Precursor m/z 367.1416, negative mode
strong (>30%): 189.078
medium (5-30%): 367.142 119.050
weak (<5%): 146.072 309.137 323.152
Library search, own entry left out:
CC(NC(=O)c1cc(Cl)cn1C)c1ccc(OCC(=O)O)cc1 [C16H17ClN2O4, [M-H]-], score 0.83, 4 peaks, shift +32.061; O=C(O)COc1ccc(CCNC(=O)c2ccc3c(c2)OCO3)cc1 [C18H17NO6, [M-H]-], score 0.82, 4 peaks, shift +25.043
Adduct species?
[M-H]-
So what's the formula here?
C19H20N4O4
Formula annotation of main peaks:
189.078 C9H9N4O-, 119.050 C8H7O-
Tentative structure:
Cc1c(C(=O)NC(C)c2ccc(OCC(=O)O)cc2)cnc2cc(C)nn12
Identified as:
2-{4-[1-({2,7-dimethylpyrazolo[1,5-a]pyrimidin-6-yl}formamido)ethyl]phenoxy}acetic acid
Instrument:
Bruker timsTOF Pro 2
Collision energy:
20 eV
CCS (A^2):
204.4
